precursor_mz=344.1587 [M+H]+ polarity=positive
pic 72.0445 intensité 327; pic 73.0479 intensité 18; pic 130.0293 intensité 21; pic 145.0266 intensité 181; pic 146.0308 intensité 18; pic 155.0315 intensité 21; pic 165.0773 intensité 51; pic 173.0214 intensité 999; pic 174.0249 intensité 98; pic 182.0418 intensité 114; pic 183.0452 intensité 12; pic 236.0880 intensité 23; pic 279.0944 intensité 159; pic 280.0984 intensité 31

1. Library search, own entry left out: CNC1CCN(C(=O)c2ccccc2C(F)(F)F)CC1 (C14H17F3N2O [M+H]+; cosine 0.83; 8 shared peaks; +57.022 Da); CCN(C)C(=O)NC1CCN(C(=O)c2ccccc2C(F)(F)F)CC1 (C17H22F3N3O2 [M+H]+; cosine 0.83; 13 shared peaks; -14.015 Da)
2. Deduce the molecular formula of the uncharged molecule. C16H20F3N3O2
3. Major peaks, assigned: 279.0944 C14H13F2N2O2+, 173.0214 C8H4F3O+, 145.0266 C7H4F3+, 72.0445 C3H6NO+
4. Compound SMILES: CN(C)C(=O)NC1CCN(C(=O)c2ccccc2C(F)(F)F)CC1
5. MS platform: Bruker timsTOF Pro 2
6. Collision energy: 40 eV
7. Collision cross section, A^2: 170.0
